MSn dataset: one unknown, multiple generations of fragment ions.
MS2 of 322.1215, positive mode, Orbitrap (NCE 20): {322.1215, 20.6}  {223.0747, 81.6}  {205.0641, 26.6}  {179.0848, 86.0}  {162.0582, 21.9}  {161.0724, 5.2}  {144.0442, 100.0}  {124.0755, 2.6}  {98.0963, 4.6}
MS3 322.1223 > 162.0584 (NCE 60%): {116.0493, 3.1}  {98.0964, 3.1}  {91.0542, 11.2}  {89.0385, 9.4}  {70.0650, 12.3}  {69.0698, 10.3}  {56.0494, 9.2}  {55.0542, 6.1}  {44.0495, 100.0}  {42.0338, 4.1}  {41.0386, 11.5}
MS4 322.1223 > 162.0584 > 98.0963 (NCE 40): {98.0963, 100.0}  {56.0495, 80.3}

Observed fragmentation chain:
C15H20N3O3S+ -(C9H8N2O)-> C6H12NO2S+ -(O2S)-> C6H12N+
adduct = [M+H]+
formula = C15H19N3O3S
smiles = NS(=O)(=O)CC1CCCN(C(=O)c2cc3ccccc3[nH]2)C1
